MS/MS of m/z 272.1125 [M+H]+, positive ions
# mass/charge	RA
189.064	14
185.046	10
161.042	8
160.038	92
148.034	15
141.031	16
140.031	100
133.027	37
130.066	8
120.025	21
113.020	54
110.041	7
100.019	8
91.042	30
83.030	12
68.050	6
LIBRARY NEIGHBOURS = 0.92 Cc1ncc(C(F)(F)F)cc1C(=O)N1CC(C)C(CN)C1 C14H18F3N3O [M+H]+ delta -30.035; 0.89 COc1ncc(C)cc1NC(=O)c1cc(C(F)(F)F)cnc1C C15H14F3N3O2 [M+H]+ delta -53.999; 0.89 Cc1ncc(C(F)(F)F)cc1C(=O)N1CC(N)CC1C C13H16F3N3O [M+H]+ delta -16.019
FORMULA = C11H12F3N5
FRAGMENTS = 160.038 C7H5F3N+, 140.031 C7H4F2N+, 120.025 C7H3FN+
RDBE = 7
SMILES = Cc1cc(C(F)(F)F)cnc1NCCc1c[nH]nn1
INSTRUMENT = Bruker timsTOF Pro 2
COLLISION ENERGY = 60 eV
CCS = 157.8
